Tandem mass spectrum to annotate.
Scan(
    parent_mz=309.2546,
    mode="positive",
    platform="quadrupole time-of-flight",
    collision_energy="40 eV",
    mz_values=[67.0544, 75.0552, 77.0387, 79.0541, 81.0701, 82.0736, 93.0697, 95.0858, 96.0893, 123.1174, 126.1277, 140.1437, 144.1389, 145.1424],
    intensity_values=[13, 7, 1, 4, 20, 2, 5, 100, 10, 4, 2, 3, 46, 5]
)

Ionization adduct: [M+H]+
Write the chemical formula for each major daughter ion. 144.1389 C8H18NO+, 123.1174 C9H15+, 95.0858 C7H11+, 93.0697 C7H9+, 81.0701 C6H9+, 79.0541 C6H7+, 75.0552 C2H7N2O+, 67.0544 C5H7+
Suggest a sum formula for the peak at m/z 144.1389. C8H18NO+
Neutral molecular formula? C18H32N2O2
Functional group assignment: alcohol; urea
Give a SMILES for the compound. CN(C(=O)NC1CCCC(C2CC2)C1)C1CCC(CO)CC1
